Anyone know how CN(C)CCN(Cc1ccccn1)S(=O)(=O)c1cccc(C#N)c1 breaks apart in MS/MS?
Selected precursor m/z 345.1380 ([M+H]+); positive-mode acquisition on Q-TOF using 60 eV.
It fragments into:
mz,intensity,formula
70.0654,4,C4H8N+
72.0813,26,C4H10N+
78.0343,9,C5H4N+
79.0421,23,C5H5N+
80.0500,3,C5H6N+
92.0503,52,C6H6N+
93.0577,18,C6H7N+
105.0454,3,C6H5N2+
106.0660,27,C7H8N+
118.0536,3,C7H6N2+
118.0659,2,C8H8N+
119.0613,40,C7H7N2+
121.0767,11,C7H9N2+
133.0770,100,C8H9N2+
135.0897,4,
